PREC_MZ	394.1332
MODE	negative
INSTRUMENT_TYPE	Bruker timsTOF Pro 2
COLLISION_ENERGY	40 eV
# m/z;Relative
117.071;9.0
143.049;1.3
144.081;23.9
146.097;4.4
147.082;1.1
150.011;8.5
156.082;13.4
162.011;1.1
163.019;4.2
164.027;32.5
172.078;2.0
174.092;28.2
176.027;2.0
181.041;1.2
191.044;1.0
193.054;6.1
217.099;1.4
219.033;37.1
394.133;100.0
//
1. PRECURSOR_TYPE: [M-H]-
2. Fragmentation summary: 219.033 C11H8ClN2O-, 174.092 C11H12NO-, 164.027 C9H7ClN-
3. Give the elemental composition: C22H22ClN3O2
4. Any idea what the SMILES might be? c1(Cl)ccc2c(CCNC(=O)N3CCC4(C3)OCc3ccccc34)c[nH]c2c1
